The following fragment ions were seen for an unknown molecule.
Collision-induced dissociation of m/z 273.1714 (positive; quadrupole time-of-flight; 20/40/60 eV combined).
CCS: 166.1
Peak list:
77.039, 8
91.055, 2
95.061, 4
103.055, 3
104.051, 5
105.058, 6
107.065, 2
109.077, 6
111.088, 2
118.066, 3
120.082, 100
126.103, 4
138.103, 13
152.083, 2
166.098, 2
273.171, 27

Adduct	[M+H]+
Formula	C15H20N4O
Smiles	Cc1nn(C)c(C)c1NC(=O)CN(C)c1ccccc1
